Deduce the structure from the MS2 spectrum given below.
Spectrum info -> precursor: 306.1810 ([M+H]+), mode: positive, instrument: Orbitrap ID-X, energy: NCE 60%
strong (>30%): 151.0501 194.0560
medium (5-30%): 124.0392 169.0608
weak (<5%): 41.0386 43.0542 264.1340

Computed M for [M+H]+: 306.1810 - 1.0073 = 305.1737
Candidates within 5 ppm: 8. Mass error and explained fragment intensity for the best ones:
C14H25F2N3S 0.0 ppm, 60%
C16H23N3O3 -0.7 ppm, 100%
C11H24ClN7O +2.1 ppm, 4%
C10H24N7O2P +2.7 ppm, 11%
C9H20FN9O2 +4.3 ppm, 11%
Top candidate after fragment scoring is C16H23N3O3 at -0.7 ppm with RDBE 7.
Assign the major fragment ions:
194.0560 C8H8N3O3+, loss of C8H16
43.0542 C3H7+, loss of C13H17N3O3
Fragment-to-structure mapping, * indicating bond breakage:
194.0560 *Oc1ccnc2c1c(=O)n(*)c(=O)n2C
Verdict: CCCOc1ccnc2c1c(=O)n(CCC(C)C)c(=O)n2C (formula C16H23N3O3).
